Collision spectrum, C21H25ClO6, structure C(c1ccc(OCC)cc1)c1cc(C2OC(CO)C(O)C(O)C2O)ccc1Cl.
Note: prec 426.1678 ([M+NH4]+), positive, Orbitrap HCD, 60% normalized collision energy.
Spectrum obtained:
tall, over 30%: 103.0537 107.0487 139.0304 151.0305 167.0254. medium, 5 to 30%: 45.0332 135.0799 191.0253.
